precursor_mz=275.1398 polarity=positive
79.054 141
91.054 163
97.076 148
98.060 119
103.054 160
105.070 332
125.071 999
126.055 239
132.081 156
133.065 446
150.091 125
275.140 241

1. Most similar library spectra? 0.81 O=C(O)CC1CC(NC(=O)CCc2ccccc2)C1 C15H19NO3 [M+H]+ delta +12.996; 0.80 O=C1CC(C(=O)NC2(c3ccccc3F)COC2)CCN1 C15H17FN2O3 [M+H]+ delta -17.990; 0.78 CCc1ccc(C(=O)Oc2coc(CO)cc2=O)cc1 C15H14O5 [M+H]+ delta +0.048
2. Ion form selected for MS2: [M+H]+
3. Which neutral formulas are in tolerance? C12H19FN2O4 (-1.3 ppm), C15H18N2O3 (+2.8 ppm), C13H23O4P (-3.2 ppm); 8 CHNOPSFCl formulas within 5 ppm
4. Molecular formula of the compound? C15H18N2O3
5. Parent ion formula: C15H19N2O3+
6. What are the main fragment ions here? 133.065 C9H9O+, 125.071 C6H9N2O+, 105.070 C8H9+
7. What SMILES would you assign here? O=C(CC1CCNC1=O)NC1(c2ccccc2)COC1
8. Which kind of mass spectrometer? Orbitrap ID-X
9. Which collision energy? merged NCE 20/30/60
